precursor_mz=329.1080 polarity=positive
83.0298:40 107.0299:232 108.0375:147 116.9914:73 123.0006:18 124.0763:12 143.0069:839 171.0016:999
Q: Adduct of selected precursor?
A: [M+H]+
Q: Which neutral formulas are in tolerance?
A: C15H18ClFN2O3 (+5.3 ppm), C13H22F2O3S2 (+8.8 ppm), C17H17N2O3P (+9.3 ppm); 73 CHNOPSFCl formulas within 10 ppm
Q: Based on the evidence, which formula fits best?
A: C15H18ClFN2O3
Q: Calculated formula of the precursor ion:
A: C15H19ClFN2O3+
Q: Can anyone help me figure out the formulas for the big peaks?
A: 171.0016 C8H5ClFO+; 143.0069 C7H5ClF+; 107.0299 C7H4F+
Q: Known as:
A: 2-[1-(3-chloro-2-fluoro-4-methylbenzoyl)-3-hydroxypiperidin-3-yl]acetamide
Q: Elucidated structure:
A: Cc1ccc(C(=O)N2CCCC(O)(CC(N)=O)C2)c(F)c1Cl
Q: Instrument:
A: Bruker timsTOF Pro 2
Q: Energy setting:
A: 60 eV
Q: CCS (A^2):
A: 171.0
